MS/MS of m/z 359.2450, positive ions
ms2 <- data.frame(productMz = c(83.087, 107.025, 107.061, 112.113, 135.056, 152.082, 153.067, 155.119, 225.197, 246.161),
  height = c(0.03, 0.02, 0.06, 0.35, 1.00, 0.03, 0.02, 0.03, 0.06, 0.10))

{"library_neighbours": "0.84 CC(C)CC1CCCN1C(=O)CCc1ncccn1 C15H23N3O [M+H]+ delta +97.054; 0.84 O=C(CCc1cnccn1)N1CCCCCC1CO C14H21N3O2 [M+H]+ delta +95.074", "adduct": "[M+H]+", "formula": "C20H30N4O2", "fragments": "246.161 C14H20N3O+; 225.197 C13H25N2O+; 155.119 C8H15N2O+; 135.056 C7H7N2O+; 112.113 C7H14N+; 107.061 C6H7N2+", "rdbe": "8", "smiles": "CC1(CC(=O)NC2CCN(C(=O)c3c[nH]c(C4CC4)n3)CC2(C)C)CC1", "instrument": "Bruker timsTOF Pro 2", "collision_energy": "40 eV", "ccs": "190.0"}
